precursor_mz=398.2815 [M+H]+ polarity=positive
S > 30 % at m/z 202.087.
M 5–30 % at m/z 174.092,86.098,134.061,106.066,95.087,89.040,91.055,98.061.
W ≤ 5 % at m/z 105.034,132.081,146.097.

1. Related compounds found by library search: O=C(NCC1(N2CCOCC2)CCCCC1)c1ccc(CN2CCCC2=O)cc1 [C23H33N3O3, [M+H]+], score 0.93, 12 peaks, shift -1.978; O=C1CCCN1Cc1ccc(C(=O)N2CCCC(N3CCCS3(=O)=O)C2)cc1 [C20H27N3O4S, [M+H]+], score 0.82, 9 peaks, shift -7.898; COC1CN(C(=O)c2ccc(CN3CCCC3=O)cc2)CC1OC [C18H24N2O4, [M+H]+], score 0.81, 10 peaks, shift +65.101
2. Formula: C24H35N3O2
3. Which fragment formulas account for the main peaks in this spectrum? 202.087 C12H12NO2+; 174.092 C11H12NO+; 134.061 C8H8NO+; 106.066 C7H8N+; 86.098 C5H12N+
4. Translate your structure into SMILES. O=C(NCC1(N2CCCCC2)CCCCC1)c1ccc(CN2CCCC2=O)cc1
5. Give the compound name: 4-[(2-oxopyrrolidin-1-yl)methyl]-N-{[1-(piperidin-1-yl)cyclohexyl]methyl}benzamide
6. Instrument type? Bruker timsTOF Pro 2
7. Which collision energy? 60 eV
8. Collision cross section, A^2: 209.4
